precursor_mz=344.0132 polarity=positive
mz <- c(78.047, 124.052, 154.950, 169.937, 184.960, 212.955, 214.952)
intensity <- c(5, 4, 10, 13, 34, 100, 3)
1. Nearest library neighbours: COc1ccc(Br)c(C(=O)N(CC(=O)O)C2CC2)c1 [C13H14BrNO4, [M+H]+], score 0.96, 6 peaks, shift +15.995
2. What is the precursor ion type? [M+H]+
3. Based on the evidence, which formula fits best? C13H14BrNO5
4. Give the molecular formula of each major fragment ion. 212.955 C8H6BrO2+, 184.960 C7H6BrO+, 169.937 C6H3BrO+
5. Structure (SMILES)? c1c(OC)ccc(Br)c1C(=O)N1CCOC(C(=O)O)C1
6. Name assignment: 4-(2-bromo-5-methoxybenzoyl)morpholine-2-carboxylic acid
7. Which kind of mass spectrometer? Bruker timsTOF Pro 2
8. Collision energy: 40 eV
9. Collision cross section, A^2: 162.0
